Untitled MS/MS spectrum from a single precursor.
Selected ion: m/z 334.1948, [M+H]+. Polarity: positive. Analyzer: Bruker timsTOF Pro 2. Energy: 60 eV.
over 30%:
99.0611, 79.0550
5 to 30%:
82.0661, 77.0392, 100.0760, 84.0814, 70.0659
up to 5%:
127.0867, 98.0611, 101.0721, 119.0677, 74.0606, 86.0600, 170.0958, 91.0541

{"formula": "C15H25F2N3O3", "smiles": "CN(CC(N)=O)CC1CN(C(=O)C2CCCC(F)(F)C2)CCO1", "name": "2-({[4-(3,3-difluorocyclohexanecarbonyl)morpholin-2-yl]methyl}(methyl)amino)acetamide"}
